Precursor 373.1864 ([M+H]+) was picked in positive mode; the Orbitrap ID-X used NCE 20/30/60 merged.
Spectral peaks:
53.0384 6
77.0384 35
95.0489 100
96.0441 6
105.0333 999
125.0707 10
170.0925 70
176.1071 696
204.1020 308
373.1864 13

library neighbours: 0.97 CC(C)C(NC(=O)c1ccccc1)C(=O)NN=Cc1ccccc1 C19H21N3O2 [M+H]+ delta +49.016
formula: C19H24N4O4
fragments: 204.1020 C12H14NO2+; 176.1071 C11H14NO+; 170.0925 C7H12N3O2+; 105.0333 C7H5O+; 95.0489 C6H7O+
rdbe: 10
groups: amide; benzene ring; pyrimidine
smiles: O=c1n(C)c(CNC(=O)C(NC(=O)c2ccccc2)C(C)C)cc(=O)n1C
